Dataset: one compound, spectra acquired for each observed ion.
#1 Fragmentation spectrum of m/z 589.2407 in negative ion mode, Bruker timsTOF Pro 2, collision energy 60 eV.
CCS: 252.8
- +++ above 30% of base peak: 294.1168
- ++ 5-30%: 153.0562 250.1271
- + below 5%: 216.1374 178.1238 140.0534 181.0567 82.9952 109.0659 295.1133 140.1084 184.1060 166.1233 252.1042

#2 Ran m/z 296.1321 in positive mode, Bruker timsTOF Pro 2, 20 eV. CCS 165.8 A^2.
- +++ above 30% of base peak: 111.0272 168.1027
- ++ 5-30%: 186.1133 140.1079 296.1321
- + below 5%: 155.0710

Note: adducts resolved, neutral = 295.1240 from 589.2407 as [2M-H]-, 295.1248 from 296.1321 as [M+H]+.
- Candidate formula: C15H21NO3S
- Label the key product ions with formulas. from the [2M-H]- precursor, 294.1168 C15H20NO3S-; 250.1271 C14H20NOS-; 178.1238 C11H16NO-; 153.0562 C8H9O3-; 140.0534 C7H10NS-
- Give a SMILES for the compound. CC(c1cccs1)N(C)C(=O)C1CCCC(C(=O)O)C1
